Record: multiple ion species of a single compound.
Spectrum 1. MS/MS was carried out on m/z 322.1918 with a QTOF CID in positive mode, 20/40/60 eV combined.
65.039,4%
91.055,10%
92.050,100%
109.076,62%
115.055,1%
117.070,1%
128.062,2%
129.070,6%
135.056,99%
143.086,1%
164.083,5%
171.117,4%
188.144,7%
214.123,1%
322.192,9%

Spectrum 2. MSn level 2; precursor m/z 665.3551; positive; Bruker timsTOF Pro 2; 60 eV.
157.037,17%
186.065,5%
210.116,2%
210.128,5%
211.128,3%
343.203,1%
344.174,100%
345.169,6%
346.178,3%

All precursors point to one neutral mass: 321.1845 from 322.1918 as [M+H]+; 321.1829 from 665.3551 as [2M+Na]+.
Formula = C20H23N3O
Fragments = from the [M+H]+ precursor, 188.144 C13H18N+, 135.056 C7H7N2O+, 109.076 C6H9N2+, 92.050 C6H6N+, 91.055 C7H7+
Smiles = C1CCC2(c3ccccc3)C(C1)CN2C(=O)NCc1ccccn1
